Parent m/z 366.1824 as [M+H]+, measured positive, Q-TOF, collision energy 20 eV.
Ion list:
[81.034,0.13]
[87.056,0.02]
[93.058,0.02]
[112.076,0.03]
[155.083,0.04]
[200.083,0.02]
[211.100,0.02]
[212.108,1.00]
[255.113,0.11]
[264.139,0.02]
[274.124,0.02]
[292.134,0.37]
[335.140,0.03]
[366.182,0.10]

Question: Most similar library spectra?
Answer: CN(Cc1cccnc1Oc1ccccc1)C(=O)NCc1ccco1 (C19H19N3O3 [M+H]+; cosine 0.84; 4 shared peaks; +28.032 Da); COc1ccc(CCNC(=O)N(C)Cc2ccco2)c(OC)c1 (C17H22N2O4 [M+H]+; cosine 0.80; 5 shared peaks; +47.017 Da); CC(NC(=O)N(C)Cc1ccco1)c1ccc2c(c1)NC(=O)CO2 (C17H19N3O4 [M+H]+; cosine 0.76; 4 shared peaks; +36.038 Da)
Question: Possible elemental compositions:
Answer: C18H24FN3O4 (+0.1 ppm), C12H25FN7O3P (+2.9 ppm), C21H23N3O3 (+3.2 ppm), C18H27N3O3S (-6.0 ppm), C10H25F2N5O7 (+8.0 ppm); 54 CHNOPSFCl formulas within 10 ppm
Question: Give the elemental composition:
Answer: C21H23N3O3
Question: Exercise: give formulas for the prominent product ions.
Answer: 255.113 C15H15N2O2+; 212.108 C14H14NO+; 155.083 C7H11N2O2+; 112.076 C6H10NO+; 81.034 C5H5O+
Question: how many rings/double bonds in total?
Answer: 12
Question: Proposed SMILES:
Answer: CC(NC(=O)N(C)Cc1ccco1)c1cccc(OCc2ccccn2)c1
